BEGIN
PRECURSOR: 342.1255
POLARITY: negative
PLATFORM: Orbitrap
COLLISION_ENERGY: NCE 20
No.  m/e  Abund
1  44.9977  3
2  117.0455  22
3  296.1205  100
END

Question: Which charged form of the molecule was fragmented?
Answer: [M+HCOO]-
Question: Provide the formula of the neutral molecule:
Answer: C17H16FN3O
Question: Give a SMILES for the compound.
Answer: CC(Cn1ncc2ccccc21)C(=O)Nc1ccc(F)cc1
